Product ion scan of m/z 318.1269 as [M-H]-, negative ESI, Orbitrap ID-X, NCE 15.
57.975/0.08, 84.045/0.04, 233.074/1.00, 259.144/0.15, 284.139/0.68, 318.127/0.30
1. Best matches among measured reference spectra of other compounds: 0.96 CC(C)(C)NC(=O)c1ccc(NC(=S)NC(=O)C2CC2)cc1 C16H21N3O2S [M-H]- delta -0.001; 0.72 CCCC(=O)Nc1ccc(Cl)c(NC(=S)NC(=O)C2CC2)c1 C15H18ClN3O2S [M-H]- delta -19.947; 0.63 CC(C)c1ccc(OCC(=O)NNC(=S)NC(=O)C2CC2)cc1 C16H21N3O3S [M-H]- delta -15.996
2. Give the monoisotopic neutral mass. 319.1354
3. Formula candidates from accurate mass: C9H24ClFN5O2P (+0.5 ppm), C13H25ClF3NS (-2.1 ppm), C13H23Cl2N5 (+3.5 ppm), C14H20F3N3S (+3.7 ppm), C16H21N3O2S (-4.0 ppm); 21 CHNOPSFCl formulas within 5 ppm
4. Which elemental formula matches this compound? C16H21N3O2S
5. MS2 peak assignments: 233.074 C12H13N2OS-, 84.045 C4H6NO-, 57.975 CNS-
6. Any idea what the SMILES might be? C(C)(C)CC(=O)Nc1ccc(NC(=S)NC(=O)C2CC2)cc1
